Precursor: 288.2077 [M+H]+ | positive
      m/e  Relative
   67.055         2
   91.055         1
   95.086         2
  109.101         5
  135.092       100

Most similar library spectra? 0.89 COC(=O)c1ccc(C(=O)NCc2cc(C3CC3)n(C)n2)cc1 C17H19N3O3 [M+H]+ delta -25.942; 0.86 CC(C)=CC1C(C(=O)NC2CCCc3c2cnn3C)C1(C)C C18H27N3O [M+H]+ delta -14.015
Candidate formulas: C17H25N3O (+2.3 ppm), C15H30NO2P (-3.5 ppm), C16H30ClNO (-4.1 ppm), C12H25F4N3 (+6.8 ppm), C14H29N3OS (-9.4 ppm); 8 CHNOPSFCl formulas within 10 ppm
Empirical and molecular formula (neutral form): C17H25N3O
What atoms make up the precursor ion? C17H26N3O+
Inferred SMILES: O=C(CC1CC2CCC1C2)NCc1cc2n(n1)CCCC2
Which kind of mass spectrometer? Bruker timsTOF Pro 2
Energy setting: 40 eV
Collision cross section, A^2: 176.8
